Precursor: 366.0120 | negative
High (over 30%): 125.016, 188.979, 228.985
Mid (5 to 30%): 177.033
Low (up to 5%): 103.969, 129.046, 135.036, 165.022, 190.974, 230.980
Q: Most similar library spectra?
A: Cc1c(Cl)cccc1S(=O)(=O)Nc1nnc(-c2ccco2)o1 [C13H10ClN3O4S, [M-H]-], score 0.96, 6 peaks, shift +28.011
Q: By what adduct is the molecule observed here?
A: [M-H]-
Q: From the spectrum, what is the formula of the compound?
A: C15H11ClFN3O3S
Q: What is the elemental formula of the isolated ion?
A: C15H10ClFN3O3S-
Q: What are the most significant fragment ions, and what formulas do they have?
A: 188.979 C7H6ClO2S-, 125.016 C7H6Cl-
Q: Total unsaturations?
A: 11
Q: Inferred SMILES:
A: c1cc(C)c(Cl)cc1S(=O)(=O)Nc1nnc(-c2ccc(F)cc2)o1
Q: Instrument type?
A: Bruker timsTOF Pro 2
Q: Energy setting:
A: 40 eV
Q: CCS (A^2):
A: 181.8
